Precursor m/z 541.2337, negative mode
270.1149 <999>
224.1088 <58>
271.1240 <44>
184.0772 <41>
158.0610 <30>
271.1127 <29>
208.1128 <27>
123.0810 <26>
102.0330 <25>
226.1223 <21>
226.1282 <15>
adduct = [2M-H]-
neutral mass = 271.1208
formula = C16H17NO3
fragments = 270.1149 C16H16NO3-, 224.1088 C15H14NO-, 184.0772 C12H10NO-
smiles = O=C(O)C12CC(C(=O)NC3(c4ccccc4)CC3)(C1)C2
instrument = Bruker timsTOF Pro 2
collision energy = 40 eV
ccs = 251.0
